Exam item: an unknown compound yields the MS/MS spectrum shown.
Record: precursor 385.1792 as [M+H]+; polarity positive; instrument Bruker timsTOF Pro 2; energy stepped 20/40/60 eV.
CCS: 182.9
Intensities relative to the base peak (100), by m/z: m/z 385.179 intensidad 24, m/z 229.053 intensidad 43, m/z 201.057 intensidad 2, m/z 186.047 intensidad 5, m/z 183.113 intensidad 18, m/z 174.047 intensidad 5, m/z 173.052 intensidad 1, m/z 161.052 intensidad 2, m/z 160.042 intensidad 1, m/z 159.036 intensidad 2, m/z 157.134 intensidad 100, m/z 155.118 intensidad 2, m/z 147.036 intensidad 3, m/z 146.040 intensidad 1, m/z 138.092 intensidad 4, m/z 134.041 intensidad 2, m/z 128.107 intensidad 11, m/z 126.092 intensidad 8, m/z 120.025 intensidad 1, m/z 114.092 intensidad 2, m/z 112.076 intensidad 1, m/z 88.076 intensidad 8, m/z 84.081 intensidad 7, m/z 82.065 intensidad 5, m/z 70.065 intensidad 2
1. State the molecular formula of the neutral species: C19H21FN6O2
2. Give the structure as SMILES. n1(-c2cccc(F)c2C#N)ccc(NC(=O)N2CCC3OCCN(C)C3C2)n1
